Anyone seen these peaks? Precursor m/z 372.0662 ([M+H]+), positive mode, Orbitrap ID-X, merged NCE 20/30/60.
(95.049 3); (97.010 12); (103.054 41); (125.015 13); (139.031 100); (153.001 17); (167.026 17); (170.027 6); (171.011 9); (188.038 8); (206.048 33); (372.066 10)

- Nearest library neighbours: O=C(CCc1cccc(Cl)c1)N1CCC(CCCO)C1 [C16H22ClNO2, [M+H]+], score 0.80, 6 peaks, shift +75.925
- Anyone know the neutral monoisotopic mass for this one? 371.0594
- Candidate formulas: C11H16Cl2F5N3O (-0.4 ppm), C20H12F3NOS (-0.7 ppm), C16H18ClNO5S (-1.3 ppm), C11H18ClF4NO4S (+2.2 ppm), C23H6FN5 (-4.9 ppm); 76 CHNOPSFCl formulas within 5 ppm
- What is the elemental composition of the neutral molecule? C16H18ClNO5S
- Identify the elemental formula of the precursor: C16H19ClNO5S+
- Detected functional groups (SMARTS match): carboxylic acid; amide; sulfone; benzene ring; aryl chloride
- What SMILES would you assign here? O=C(O)C1CCS(=O)(=O)C12CN(C(=O)CCc1ccccc1Cl)C2
